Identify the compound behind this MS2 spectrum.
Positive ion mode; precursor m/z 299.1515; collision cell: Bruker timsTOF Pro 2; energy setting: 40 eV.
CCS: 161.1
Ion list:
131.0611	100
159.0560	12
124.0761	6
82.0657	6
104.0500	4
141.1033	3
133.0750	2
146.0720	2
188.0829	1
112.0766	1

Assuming [M+H]+, what neutral mass results? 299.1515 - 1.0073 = 298.1442 Da.
A 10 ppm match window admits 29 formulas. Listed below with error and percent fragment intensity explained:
C13H19FN4O3 +0.4 ppm, 89%
C16H18N4O2 +4.2 ppm, 98%
C13H22N4O2S -7.1 ppm, 89%
C9H15FN10O +9.4 ppm, 98%
Result: C16H18N4O2 (+4.2 ppm, RDBE 10). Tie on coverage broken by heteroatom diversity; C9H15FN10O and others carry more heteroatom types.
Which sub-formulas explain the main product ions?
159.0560 C9H7N2O+, loss of C7H12N2O
131.0611 C8H7N2+, loss of C8H12N2O2
124.0761 C7H10NO+, loss of C9H9N3O
104.0500 C7H6N+, loss of C9H13N3O2
82.0657 C5H8N+, loss of C11H11N3O2
Fragments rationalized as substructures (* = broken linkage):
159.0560 *C(=O)Cc1c[nH]c2ncccc12
131.0611 *Cc1c[nH]c2ncccc12
124.0761 *CCc1c(C)noc1C
The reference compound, Cc1noc(C)c1CCNC(=O)Cc1c[nH]c2ncccc12, has the formula C16H18N4O2.
